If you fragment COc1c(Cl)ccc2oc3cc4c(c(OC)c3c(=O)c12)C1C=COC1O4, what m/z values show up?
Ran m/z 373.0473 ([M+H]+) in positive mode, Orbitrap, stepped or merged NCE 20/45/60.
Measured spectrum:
+++ (above 30% of base peak):
373.0475 [C19H14ClO6+]
++ (5-30%):
283.0160 [C16H8ClO3+]; 287.0111 [C15H8ClO4+]; 301.0265 [C16H10ClO4+]; 312.0188 [C17H9ClO4+]; 315.0058 [C16H8ClO5+]; 329.0213 [C17H10ClO5+]; 330.0292 [C17H11ClO5+]
+ (below 5%):
256.0287 [C15H9ClO2+]; 259.0157 [C14H8ClO3+]; 273.0315 [C15H10ClO3+]; 284.0240 [C16H9ClO3+]; 311.0108 [C17H8ClO4+]; 340.0138 [C18H9ClO5+]; 358.0241 [C18H11ClO6+]
